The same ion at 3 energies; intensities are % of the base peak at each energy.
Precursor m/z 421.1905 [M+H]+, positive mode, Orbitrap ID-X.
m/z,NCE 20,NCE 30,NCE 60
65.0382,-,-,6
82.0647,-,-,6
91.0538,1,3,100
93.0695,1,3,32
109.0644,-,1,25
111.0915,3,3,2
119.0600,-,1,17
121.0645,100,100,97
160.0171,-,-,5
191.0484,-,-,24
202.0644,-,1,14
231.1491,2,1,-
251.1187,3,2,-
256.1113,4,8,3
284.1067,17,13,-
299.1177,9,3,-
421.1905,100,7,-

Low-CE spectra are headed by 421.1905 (C20H29N4O4S+); high-CE spectra are headed by 91.0538 (C7H7+).
{"fragments": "202.0644 C7H12N3O2S+, 191.0484 C6H11N2O3S+, 121.0645 C8H9O+, 119.0600 C7H7N2+, 109.0644 C7H9O+, 93.0695 C7H9+, 91.0538 C7H7+", "formula": "C20H28N4O4S", "smiles": "COc1ccccc1CNC(=O)C1CCN(S(=O)(=O)c2cn(C(C)C)cn2)CC1", "name": "N-[(2-METHOXYPHENYL)METHYL]-1-{[1-(PROPAN-2-YL)-1H-IMIDAZOL-4-YL]SULFONYL}PIPERIDINE-4-CARBOXAMIDE"}
